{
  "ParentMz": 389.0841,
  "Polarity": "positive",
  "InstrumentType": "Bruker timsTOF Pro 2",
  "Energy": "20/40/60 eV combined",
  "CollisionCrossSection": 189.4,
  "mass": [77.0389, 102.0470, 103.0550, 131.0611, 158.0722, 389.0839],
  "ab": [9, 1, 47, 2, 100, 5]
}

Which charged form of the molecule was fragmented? [M+H]+. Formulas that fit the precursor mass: C12H16ClF3N4O5 (+1.8 ppm), C18H17ClN4O2S (+1.9 ppm), C15H20F4O3S2 (-5.6 ppm), C11H17F5O9 (-6.3 ppm), C19H12N6O2S (+6.6 ppm); 202 CHNOPSFCl formulas within 10 ppm. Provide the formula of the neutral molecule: C18H17ClN4O2S. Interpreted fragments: 103.0550 C8H7+, 77.0389 C6H5+. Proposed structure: CN(Cc1cnn(-c2ccccc2)n1)C1CS(=O)(=O)c2ccc(Cl)cc21.
